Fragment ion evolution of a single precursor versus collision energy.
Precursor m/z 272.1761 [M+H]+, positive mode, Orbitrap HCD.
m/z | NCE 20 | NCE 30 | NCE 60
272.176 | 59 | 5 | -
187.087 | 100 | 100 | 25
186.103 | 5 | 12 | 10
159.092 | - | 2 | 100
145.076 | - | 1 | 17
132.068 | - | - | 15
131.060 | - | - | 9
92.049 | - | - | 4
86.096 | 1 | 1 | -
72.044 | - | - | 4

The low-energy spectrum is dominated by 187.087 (C11H11N2O+), the high-energy spectrum by 159.092 (C10H11N2+).
Formula	C16H21N3O
Smiles	O=C(CCCc1nc2ccccc2[nH]1)NC1CCCC1
